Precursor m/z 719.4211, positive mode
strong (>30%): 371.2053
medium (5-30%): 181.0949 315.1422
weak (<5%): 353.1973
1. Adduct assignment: [2M+Na]+
2. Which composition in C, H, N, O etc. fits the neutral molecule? C18H28N4O3
3. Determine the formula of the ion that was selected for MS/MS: C36H56N8NaO6+
4. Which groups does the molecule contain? amide, methoxy, pyrrolidine, pyrazole
5. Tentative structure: COCC1(C(N)=O)CCCN1C(=O)c1cc(C2CC2)n(C(C)(C)C)n1
6. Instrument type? Bruker timsTOF Pro 2
7. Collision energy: 60 eV
8. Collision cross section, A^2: 270.8
